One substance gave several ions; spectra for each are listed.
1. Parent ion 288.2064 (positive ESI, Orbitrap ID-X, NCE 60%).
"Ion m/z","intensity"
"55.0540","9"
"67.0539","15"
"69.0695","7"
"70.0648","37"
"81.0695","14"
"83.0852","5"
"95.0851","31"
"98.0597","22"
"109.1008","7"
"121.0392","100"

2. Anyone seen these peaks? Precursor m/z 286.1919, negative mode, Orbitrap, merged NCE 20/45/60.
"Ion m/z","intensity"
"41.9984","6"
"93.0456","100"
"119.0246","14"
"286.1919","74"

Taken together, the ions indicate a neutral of 287.1991 from 288.2064 as [M+H]+, 287.1992 from 286.1919 as [M-H]-.
formula: C17H25N3O
fragments: from the [M-H]- precursor, 119.0246 C6H3N2O-, 93.0456 C5H5N2-, 41.9984 CNO-
smiles: O=C(Nc1ccncc1)N1CCCC1CC1CCCCC1
